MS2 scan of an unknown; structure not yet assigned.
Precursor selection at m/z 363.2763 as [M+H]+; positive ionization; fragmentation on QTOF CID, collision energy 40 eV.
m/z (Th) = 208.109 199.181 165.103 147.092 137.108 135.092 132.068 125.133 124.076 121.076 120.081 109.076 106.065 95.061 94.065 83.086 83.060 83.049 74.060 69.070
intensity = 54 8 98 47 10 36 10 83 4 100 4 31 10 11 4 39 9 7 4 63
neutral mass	362.2682
precursor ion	C20H35N4O2+
fragments	165.103 C9H13N2O+; 125.133 C9H17+; 121.076 C7H9N2+
formula	C20H34N4O2
rdbe	6
name	3-(2-tert-butylcyclopentyl)-3-methyl-1-[2-(1-methyl-1H-pyrazol-5-yl)oxan-4-yl]urea
smiles	CN(C(=O)NC1CCOC(c2ccnn2C)C1)C1CCCC1C(C)(C)C
